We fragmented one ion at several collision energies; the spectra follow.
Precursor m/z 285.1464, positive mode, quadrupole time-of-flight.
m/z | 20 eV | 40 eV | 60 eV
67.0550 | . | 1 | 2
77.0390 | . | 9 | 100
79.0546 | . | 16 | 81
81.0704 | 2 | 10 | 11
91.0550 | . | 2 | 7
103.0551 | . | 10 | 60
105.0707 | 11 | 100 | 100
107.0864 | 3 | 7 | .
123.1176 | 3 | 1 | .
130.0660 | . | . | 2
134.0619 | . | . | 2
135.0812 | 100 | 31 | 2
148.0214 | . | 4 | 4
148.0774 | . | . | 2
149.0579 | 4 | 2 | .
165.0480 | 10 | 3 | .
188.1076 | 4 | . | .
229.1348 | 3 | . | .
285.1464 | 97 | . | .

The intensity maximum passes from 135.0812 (C9H11O+) at low energy to 77.0390 (C6H5+) at high energy.
1. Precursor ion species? [M+H]+
2. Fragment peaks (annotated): 135.0812 C9H11O+; 105.0707 C8H9+; 103.0551 C8H7+; 81.0704 C6H9+; 79.0546 C6H7+; 77.0390 C6H5+
3. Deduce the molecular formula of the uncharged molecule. C14H16N6O
4. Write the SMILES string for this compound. COc1ccc(C)cc1CN(C)c1ccc2nnnn2n1
